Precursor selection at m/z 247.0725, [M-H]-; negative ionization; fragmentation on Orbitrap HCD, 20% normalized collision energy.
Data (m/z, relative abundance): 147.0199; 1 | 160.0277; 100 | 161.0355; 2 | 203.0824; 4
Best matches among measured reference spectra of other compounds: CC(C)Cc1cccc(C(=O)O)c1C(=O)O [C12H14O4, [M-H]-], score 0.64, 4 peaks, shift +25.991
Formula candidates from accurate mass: C12H12N2O4 (+0.3 ppm), C10H14F2N2OS (+1.2 ppm), C9H16ClF3O2 (+2.8 ppm), C9H13FN2O5 (-4.3 ppm); 8 CHNOPSFCl formulas within 5 ppm
Chemical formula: C12H12N2O4
Which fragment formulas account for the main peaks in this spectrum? 203.0824 C11H11N2O2-; 160.0277 C8H4N2O2-
Losses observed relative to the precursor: CO2 (carbon dioxide) to 203.0824
Give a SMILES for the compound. CC(C)C(C(=O)O)N1C(=O)c2ccncc2C1=O
